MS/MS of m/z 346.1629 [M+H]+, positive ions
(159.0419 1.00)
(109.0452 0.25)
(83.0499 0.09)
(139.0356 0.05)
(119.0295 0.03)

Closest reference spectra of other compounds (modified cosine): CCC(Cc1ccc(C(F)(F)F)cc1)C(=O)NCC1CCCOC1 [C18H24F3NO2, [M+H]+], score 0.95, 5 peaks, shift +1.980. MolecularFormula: C17H22F3NO3. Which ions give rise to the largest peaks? 159.0419 C8H6F3+, 109.0452 C7H6F+, 83.0499 C5H7O+. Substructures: amide; alcohol; benzene ring; trifluoromethyl. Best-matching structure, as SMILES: FC(F)(F)c1ccc(CC(CC)C(=O)NCC2(O)CCOC2)cc1. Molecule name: N-[(3-hydroxyoxolan-3-yl)methyl]-2-{[4-(trifluoromethyl)phenyl]methyl}butanamide. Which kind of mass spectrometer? Bruker timsTOF Pro 2. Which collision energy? 60 eV. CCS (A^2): 175.5.
